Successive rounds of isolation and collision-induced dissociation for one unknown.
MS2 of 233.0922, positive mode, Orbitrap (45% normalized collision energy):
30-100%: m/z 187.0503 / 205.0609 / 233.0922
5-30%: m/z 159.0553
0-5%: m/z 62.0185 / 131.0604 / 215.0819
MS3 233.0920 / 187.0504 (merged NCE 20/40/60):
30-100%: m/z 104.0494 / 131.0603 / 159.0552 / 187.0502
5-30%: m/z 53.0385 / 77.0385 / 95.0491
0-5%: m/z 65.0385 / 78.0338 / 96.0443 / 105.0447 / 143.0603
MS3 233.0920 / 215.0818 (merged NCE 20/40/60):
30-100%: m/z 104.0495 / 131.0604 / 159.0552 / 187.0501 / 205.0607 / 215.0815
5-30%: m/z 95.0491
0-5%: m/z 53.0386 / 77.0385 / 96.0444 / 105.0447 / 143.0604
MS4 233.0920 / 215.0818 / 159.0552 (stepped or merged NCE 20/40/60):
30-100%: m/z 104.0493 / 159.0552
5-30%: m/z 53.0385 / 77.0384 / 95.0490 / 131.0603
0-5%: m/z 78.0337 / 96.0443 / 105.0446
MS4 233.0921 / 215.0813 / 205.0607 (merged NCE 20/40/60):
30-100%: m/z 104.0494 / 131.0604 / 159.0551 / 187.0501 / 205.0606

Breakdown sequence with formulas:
C12H13N2O3+, minus C2H6O gives C10H7N2O2+
C12H13N2O3+, minus H2O gives C12H11N2O2+, minus C3H4O gives C9H7N2O+
- Ion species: [M+H]+
- MolecularFormula: C12H12N2O3
- NP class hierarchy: Alkaloids / Nicotinic acid alkaloids / Pyridine alkaloids
- Annotated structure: CCn1cc(C(=O)O)c(=O)c2ccc(C)nc21
- Name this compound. nalidixic acid
- Taxa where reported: Phaseolus vulgaris
